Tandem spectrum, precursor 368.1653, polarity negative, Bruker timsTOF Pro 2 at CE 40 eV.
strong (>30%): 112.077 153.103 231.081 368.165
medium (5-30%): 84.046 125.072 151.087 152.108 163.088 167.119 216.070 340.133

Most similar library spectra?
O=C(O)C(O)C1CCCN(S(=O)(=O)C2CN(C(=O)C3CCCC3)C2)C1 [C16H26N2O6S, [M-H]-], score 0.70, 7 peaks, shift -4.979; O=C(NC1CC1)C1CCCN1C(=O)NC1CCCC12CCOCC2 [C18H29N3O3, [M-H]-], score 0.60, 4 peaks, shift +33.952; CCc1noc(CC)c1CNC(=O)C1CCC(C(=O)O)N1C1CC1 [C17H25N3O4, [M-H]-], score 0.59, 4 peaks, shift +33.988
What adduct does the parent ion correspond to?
[M-H]-
Mass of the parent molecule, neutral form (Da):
369.1722
Which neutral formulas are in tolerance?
C17H27N3O4S (+0.9 ppm), C15H29F2N3OS2 (+1.5 ppm), C14H26ClF2N5O2 (-4.7 ppm), C19H28ClNO4 (+5.1 ppm); 60 CHNOPSFCl formulas within 10 ppm
Formula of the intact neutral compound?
C17H27N3O4S
Main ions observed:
231.081 C9H15N2O3S-, 153.103 C8H13N2O-, 152.108 C9H14NO-, 125.072 C6H9N2O-, 112.077 C6H10NO-
Propose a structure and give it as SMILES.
O=C1CCC(NS(=O)(=O)C2CN(C(=O)C3CCCC3)C2)C2(CCC2)N1
